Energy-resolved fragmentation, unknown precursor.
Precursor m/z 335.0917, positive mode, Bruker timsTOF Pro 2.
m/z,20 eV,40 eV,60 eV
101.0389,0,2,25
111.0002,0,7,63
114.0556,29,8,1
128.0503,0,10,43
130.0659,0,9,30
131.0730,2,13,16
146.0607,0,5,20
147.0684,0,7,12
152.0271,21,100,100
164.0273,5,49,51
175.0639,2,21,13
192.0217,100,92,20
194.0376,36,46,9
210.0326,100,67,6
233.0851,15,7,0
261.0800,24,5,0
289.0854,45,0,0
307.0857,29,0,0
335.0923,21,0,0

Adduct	[M+H]+
Formula	C15H15ClN4O3
Smiles	c1(C)c(C(=O)N2CCCC2C(=O)O)nnn1-c1ccccc1Cl
